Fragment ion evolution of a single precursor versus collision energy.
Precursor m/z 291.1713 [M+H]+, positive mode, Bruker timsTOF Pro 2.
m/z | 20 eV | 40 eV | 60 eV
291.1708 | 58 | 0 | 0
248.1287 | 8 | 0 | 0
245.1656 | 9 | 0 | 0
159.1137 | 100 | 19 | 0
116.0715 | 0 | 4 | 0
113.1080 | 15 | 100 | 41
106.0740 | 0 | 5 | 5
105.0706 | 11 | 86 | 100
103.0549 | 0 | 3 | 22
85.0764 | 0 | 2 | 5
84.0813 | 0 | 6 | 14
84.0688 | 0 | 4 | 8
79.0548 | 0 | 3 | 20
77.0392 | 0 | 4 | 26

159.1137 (C7H15N2O2+) is most intense at low collision energy but is overtaken by 105.0706 (C8H9+) at high collision energy.
Peak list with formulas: 159.1137 C7H15N2O2+; 113.1080 C6H13N2+; 105.0706 C8H9+; 103.0549 C8H7+; 84.0813 C5H10N+; 79.0548 C6H7+; 77.0392 C6H5+
From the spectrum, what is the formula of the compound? C16H22N2O3
Structure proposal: c1(C)ccc(CC(=O)N2CCN(C(C)C(=O)O)CC2)cc1
